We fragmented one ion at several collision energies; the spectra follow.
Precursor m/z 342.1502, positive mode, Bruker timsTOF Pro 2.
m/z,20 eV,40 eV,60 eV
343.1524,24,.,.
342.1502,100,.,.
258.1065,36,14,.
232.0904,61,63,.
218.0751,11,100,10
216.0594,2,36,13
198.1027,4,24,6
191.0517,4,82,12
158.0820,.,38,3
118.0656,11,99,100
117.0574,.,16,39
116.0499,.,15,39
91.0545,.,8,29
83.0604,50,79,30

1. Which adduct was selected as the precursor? [M+H]+
2. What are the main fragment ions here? 258.1065 C14H16N3S+; 232.0904 C12H14N3S+; 218.0751 C11H12N3S+; 216.0594 C11H10N3S+; 198.1027 C12H12N3+; 191.0517 C9H9N3S+; 91.0545 C7H7+
3. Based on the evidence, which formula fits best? C16H19N7S
4. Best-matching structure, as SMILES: n1nc(SC(C)c2nnnn2C)n(CC=C)c1-c1ccccc1C
